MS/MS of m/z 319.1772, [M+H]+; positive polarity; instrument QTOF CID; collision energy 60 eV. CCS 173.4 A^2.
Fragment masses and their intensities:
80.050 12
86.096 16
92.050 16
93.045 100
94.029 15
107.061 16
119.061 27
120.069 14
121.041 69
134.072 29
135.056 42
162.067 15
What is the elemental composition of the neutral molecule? C16H22N4O3. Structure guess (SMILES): CCC1CN(C(=O)Nc2cn(C)nc2-c2ccco2)CCCO1.
